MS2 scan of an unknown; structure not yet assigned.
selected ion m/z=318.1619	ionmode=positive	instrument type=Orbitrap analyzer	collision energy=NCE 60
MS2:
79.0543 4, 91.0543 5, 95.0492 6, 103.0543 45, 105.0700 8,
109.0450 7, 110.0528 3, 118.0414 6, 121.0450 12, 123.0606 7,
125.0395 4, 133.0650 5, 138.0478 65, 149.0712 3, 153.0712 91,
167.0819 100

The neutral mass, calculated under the [M+H]+ assumption, is 318.1619 - 1.0073 = 317.1546 Da.
Candidate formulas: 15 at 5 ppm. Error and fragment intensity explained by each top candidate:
C14H21F2N3O3 -1.5 ppm, 100%
C17H20FN3O2 +2.1 ppm, 99%
C15H25FNO3P -3.1 ppm, 71%
The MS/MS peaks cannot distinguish C17H20FN3O2 from C14H21F2N3O3. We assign C17H20FN3O2 (+2.1 ppm error, RDBE 9).
Here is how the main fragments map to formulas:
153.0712 C9H10FO+, loss of C8H11N3O
138.0478 C8H7FO+, loss of C9H14N3O
133.0650 C9H9O+, loss of C8H12FN3O
123.0606 C8H8F+, loss of C9H13N3O2
121.0450 C8H6F+, loss of C9H15N3O2
109.0450 C7H6F+, loss of C10H15N3O2; fluorobenzyl
105.0700 C8H9+, loss of C9H12FN3O2
103.0543 C8H7+, loss of C9H14FN3O2
91.0543 C7H7+, loss of C10H14FN3O2; benzyl/tropylium
The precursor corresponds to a C17H20FN3O2 species with structure COc1ccc(C(C)NC(=O)c2cn3c(n2)CCCC3)cc1F.
